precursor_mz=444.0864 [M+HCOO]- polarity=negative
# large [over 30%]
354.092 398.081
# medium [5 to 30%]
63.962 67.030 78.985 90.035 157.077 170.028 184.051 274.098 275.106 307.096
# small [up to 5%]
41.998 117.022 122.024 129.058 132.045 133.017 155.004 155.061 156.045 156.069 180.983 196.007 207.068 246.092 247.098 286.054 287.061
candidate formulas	C10H21Cl2F2N5O5 (-1.5 ppm), C19H17N3O5S (-1.7 ppm), C13H16F3N3O8 (-1.9 ppm), C23H9N7O (+3.4 ppm), C23H17N3S2 (+4.5 ppm); 94 CHNOPSFCl formulas within 5 ppm
formula	C19H17N3O5S
fragments	398.081 C19H16N3O5S-, 354.092 C18H16N3O3S-, 274.098 C17H12N3O-, 170.028 C7H8NO2S-, 157.077 C10H9N2-, 90.035 C6H4N-, 78.985 CH3O2S-, 67.030 C3H3N2-
smiles	CS(=O)(=O)c1cc(NC(=O)c2ccc(Cn3cccn3)cc2)cc(C(=O)O)c1
instrument	Orbitrap ID-X, MSn scans merged into one pseudo-MS2
collision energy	stepped or merged NCE 15/20/40/60
